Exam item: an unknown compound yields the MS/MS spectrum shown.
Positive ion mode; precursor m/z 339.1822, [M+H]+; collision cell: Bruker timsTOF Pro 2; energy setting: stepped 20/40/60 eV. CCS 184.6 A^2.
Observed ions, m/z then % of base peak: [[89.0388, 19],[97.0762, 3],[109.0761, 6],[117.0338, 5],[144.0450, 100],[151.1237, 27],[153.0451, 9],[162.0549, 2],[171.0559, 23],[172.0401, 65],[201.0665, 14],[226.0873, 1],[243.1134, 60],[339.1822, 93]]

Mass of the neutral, [M+H]+ basis: 339.1822 - 1.0073 = 338.1749 Da
Got 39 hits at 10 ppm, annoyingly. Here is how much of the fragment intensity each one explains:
C11H24ClFN8O +1.1 ppm, 83%
C10H24FN8O2P +1.6 ppm, 90%
C19H22N4O2 +1.9 ppm, 100%
C16H26ClF3N2 +3.7 ppm, 63%
C14H23ClN8 +4.4 ppm, 72%
Final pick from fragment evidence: C19H22N4O2, at +1.9 ppm, RDBE 11.
Major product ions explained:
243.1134 C14H15N2O2+, loss of C5H8N2
201.0665 C11H9N2O2+, loss of C8H14N2
172.0401 C10H6NO2+, loss of C9H17N3
171.0559 C10H7N2O+, loss of C9H16N2O
153.0451 C10H5N2+, loss of C9H18N2O2
151.1237 C9H15N2+, loss of C10H8N2O2
144.0450 C9H6NO+, loss of C10H17N3O
Note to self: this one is Cc1cc(C)n(CC(C)CNC(=O)c2cc3ccccc3c(=O)[nH]2)n1, C19H22N4O2.
